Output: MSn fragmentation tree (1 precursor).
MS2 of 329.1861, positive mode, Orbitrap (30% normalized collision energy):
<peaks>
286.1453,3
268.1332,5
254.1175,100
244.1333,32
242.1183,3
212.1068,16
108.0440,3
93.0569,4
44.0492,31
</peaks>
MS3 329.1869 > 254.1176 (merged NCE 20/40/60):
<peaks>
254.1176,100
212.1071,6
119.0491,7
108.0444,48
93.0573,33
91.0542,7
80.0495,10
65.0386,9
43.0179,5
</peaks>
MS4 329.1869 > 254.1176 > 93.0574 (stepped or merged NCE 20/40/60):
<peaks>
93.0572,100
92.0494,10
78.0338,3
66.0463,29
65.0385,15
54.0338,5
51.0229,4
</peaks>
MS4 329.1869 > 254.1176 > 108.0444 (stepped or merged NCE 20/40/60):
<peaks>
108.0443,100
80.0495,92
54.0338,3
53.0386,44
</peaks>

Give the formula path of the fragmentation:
C19H25N2O3+ -(C3H9NO)-> C16H16NO2+ -(C10H9O2)-> C6H7N+
C19H25N2O3+ -(C3H9NO)-> C16H16NO2+ -(C10H10O)-> C6H6NO+
Precursor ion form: [M+H]+
Formula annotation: C19H24N2O3
Give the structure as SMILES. c1(Oc2ccc(NC(=O)CC(C)N)cc2)ccc(CCOC)cc1
